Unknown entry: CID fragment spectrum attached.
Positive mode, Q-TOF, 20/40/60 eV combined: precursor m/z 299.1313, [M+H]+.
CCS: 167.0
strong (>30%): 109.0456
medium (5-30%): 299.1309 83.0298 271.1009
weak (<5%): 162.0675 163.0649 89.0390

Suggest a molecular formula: C16H15FN4O. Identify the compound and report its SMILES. Cc1noc2ncnc(N(Cc3ccc(F)cc3)C3CC3)c12.
